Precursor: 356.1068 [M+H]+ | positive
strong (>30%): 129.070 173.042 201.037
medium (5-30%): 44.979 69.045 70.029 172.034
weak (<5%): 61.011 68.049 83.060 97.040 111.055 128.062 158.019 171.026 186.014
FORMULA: C18H17N3O3S
SMILES: Cc1ccc(-c2ccsc2C(=O)N2CCN3C(=O)NC(=O)C3C2)cc1
INSTRUMENT: Orbitrap ID-X
COLLISION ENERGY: NCE 60%
